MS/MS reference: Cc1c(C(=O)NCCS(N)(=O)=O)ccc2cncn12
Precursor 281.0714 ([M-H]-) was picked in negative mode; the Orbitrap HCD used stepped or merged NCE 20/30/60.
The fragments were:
#mz,Intensity,annotation
41.9982,3,CNO-
61.9703,47,NOS-
63.9622,15,O2S-
78.9733,4,HNO2S-
79.9807,100,H2NO2S-
93.9967,3,CH4NO2S-
105.9964,3,C2H4NO2S-
131.0612,3,C8H7N2-
149.0021,9,C3H5N2O3S-
200.0824,2,C11H10N3O-
281.0714,41,C11H13N4O3S-
